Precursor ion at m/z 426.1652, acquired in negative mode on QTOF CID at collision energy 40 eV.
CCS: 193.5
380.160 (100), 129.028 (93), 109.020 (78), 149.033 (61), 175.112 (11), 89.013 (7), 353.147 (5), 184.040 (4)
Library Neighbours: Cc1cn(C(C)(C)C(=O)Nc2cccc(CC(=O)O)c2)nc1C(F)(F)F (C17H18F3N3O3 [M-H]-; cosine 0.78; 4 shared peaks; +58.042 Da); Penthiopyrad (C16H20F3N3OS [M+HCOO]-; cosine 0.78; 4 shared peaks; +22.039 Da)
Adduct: [M+HCOO]-
Candidate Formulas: C19H22F3N3O2 (+1.5 ppm), C18H33Cl2NOS (+2.6 ppm), C21H23N3O4 (-4.9 ppm), C11H27ClF3N7S (-5.1 ppm), C14H29ClN5O3P (-7.0 ppm); 80 CHNOPSFCl formulas within 10 ppm
Formula: C19H22F3N3O2
Neutral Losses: CH2O2 (formic acid from the adduct) to 380.160
Smiles: COc1cccc(C2(CNC(=O)c3cnn(CC(F)(F)F)c3)CCCC2)c1
